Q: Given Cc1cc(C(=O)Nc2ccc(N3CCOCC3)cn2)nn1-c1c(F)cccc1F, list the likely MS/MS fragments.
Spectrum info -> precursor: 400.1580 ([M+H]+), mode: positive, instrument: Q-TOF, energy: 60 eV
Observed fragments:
221.053 1.000 C11H7F2N2O+
193.058 0.041 C10H7F2N2+
178.035 0.180
173.051 0.045 C10H6FN2+
166.047 0.048
163.087 0.084 C9H11N2O+
154.047 0.161
152.031 0.321
140.032 0.174
125.020 0.041
120.025 0.047
92.050 0.055
Ion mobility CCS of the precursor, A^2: 200.6
